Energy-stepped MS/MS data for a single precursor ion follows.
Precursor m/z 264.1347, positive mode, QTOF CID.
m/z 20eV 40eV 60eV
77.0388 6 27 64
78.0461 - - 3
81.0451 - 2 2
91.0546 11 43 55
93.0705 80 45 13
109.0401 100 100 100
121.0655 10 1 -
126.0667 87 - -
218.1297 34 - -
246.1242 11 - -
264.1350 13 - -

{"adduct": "[M+H]+", "fragments": "246.1242 C13H16N3O2+; 218.1297 C12H16N3O+; 126.0667 C5H8N3O+; 109.0401 C5H5N2O+; 93.0705 C7H9+; 91.0546 C7H7+; 77.0388 C6H5+", "formula": "C13H17N3O3", "smiles": "Cc1c[nH]nc1C(=O)NC1CC2CC(C(=O)O)CC21"}
